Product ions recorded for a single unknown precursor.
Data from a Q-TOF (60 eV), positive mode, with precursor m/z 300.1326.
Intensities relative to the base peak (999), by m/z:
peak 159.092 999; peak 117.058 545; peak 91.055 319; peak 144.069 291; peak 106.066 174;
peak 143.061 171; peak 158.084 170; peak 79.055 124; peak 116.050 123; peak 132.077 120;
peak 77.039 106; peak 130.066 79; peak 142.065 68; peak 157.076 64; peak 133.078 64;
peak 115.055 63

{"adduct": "[M+H]+", "neutral_mass": "299.1245", "precursor_ion": "C14H17F3N3O+", "fragments": "158.084 C10H10N2+, 117.058 C5H8FNO+, 116.050 C5H7FNO+", "diagnostic_ions": "77.039 = phenyl", "formula": "C14H16F3N3O", "rdbe": "7", "groups": "amide; benzene ring; imidazole; trifluoromethyl", "smiles": "Cc1cccc2nc(CNC(=O)CCC(F)(F)F)n(C)c12"}
